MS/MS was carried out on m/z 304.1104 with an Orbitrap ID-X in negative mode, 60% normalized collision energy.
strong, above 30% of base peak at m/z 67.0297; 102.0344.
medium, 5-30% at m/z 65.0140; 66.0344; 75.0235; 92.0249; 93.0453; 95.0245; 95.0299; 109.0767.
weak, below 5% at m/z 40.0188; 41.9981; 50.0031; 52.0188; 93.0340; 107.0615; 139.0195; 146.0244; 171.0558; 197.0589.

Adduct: [M-H]-
Suggest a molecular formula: C15H16FN3O3
SMILES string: CC(C)n1ccc(C(=O)NC(C(=O)O)c2ccccc2F)n1
